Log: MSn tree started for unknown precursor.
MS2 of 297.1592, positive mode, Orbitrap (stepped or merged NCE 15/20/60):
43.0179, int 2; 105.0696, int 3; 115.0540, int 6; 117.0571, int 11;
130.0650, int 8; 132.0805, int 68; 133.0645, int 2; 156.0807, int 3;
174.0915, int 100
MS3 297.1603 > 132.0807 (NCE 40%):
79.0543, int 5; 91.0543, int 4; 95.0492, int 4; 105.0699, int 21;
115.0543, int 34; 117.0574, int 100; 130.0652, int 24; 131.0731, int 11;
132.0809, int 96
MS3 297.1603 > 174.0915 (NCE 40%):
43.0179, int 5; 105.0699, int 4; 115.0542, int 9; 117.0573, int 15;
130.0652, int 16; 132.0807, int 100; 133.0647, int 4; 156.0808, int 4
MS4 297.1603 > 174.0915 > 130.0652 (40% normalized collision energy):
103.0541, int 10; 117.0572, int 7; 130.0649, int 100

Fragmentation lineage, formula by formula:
C18H21N2O2+ -(C9H11NO2)-> C9H10N+
C18H21N2O2+ -(C7H9NO)-> C11H12NO+ -(C2H4O)-> C9H8N+
The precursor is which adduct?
[M+H]+
Which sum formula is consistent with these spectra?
C18H20N2O2
Enter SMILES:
CC(=O)N1CCC(NCc2cccc(O)c2)c2ccccc21
